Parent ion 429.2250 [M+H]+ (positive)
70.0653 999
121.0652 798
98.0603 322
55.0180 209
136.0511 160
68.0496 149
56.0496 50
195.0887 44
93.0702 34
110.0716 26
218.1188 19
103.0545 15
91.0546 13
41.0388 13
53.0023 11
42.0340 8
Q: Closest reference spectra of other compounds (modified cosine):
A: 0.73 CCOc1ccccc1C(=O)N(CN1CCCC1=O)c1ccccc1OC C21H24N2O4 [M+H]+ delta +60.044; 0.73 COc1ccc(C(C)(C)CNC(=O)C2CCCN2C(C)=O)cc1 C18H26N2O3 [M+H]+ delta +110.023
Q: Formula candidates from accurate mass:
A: C21H34ClFN4S (+0.1 ppm), C21H28N6O4 (+1.2 ppm), C22H24N10 (-1.9 ppm), C11H26F6N10O (-4.2 ppm); 58 CHNOPSFCl formulas within 5 ppm
Q: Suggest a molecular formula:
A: C21H28N6O4
Q: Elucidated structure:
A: CNC(=O)Cn1nc(NC(=O)NC(C)c2ccc(OCC(=O)NC3CC3)cc2)cc1C
Q: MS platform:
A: Orbitrap ID-X
Q: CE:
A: 60% (normalized)
